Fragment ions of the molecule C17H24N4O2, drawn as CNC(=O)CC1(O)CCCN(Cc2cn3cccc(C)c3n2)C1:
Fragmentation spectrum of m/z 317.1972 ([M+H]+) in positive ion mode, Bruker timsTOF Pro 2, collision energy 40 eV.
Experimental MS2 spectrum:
STRONG, >30%: 145.077 | MEDIUM, 5-30%: 119.061
